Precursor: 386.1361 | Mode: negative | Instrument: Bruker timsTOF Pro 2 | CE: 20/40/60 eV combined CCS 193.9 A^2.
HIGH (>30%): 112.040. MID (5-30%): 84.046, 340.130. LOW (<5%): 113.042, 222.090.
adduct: [M+HCOO]-
formula: C18H19N3O4
fragments: 340.130 C18H18N3O4-; 112.040 C5H6NO2-; 84.046 C4H6NO-
smiles: CNC(=O)C1CC(=O)N(C2CN(C(=O)c3cc4ccccc4o3)C2)C1
